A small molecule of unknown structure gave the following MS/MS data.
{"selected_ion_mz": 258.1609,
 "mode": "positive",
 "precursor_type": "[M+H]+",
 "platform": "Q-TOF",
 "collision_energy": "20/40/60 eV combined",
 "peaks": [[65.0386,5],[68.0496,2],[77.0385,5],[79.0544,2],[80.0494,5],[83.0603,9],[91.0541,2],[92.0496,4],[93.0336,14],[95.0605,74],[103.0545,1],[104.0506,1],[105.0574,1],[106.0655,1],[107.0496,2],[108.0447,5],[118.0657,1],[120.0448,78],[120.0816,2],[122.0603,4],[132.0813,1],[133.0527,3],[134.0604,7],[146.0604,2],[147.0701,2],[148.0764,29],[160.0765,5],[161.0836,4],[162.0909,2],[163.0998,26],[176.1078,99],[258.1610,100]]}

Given [M+H]+, one obtains M = 258.1609 - 1.0073 = 257.1536 Da.
9 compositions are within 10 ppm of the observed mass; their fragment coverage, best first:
C15H19N3O +3.2 ppm, 99%
C12H20FN3O2 -1.3 ppm, 42%
C7H21ClFN7 +2.0 ppm, 42%
C12H23N3OS -10.0 ppm, 41%
The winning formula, C15H19N3O, shows a +3.2 ppm deviation and RDBE 8.
Breaking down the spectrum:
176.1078 C11H14NO+, loss of C4H6N2
163.0998 C10H13NO+, loss of C5H7N2
148.0764 C9H10NO+, loss of C6H10N2
120.0448 C7H6NO+, loss of C8H14N2
95.0605 C5H7N2+, loss of C10H13NO
Fragment-to-structure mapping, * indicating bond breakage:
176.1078 *CN1CC(C)(C)Oc2ccccc21
163.0998 *N1CC(C)(C)Oc2ccccc21
95.0605 *Cc1ccnn1C
Conclusion: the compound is Cn1nccc1CN1CC(C)(C)Oc2ccccc21, formula C15H19N3O.
